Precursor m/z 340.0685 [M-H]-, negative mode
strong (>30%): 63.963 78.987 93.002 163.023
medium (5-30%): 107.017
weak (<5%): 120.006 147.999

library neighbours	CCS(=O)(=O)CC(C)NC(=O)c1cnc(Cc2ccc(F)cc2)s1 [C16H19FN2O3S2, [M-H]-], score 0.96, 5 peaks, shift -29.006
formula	C15H19NO4S2
smiles	CCS(=O)(=O)CC(C)NC(=O)c1ccc(-c2ccc(C)o2)s1
instrument	Bruker timsTOF Pro 2
collision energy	40 eV
ccs	184.8
